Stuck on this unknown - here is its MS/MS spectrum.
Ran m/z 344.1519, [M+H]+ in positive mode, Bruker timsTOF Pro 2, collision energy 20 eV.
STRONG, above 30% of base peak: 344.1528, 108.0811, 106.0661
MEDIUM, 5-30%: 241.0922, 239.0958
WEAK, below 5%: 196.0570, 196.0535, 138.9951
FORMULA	C19H22ClN3O
SMILES	Cc1ncccc1CN1CCCN(C(=O)c2ccccc2Cl)CC1
